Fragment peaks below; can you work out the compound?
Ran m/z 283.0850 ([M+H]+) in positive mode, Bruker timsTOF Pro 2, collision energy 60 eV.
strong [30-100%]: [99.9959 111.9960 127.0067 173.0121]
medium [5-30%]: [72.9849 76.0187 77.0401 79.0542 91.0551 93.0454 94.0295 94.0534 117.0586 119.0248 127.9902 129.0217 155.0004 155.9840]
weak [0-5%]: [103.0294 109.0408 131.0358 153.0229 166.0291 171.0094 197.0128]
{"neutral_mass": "282.0771", "precursor_ion": "C13H16ClN2O3+", "fragments": "173.0121 C6H6ClN2O2+; 129.0217 C5H6ClN2+; 127.0067 C5H4ClN2+; 119.0248 C6H3N2O+; 111.9960 C5H3ClN+; 93.0454 C5H5N2+; 91.0551 C7H7+; 77.0401 C6H5+", "formula": "C13H15ClN2O3", "rdbe": "7", "groups": "carboxylic acid, alcohol, aniline nitrogen, pyridine, aryl chloride", "smiles": "O=C(O)c1cnc(NC2CC(O)C23CCC3)c(Cl)c1", "name": "5-chloro-6-({3-hydroxyspiro[3.3]heptan-1-yl}amino)pyridine-3-carboxylic acid"}
